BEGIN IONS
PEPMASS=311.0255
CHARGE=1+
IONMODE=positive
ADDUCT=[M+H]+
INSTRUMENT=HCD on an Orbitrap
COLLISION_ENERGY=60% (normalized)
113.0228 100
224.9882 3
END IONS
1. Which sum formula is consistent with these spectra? C13H11ClN2O3S
2. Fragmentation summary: 224.9882 C9H6ClN2OS+; 113.0228 C5H5O3+
3. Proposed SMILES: Cc1ccc(Cl)c2sc(NC(=O)C3=COCCO3)nc12
